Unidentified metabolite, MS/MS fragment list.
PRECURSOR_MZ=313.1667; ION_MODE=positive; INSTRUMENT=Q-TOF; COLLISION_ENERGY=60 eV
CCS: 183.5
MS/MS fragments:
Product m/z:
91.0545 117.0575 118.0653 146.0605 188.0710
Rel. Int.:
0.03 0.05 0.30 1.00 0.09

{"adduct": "[M+H]+", "formula": "C17H20N4O2", "smiles": "c1cn(CCCNC(=O)c2ccc3c(c2)CCN3C(C)=O)cn1", "name": "1-acetyl-N-[3-(1H-imidazol-1-yl)propyl]-2,3-dihydro-1H-indole-5-carboxamide"}
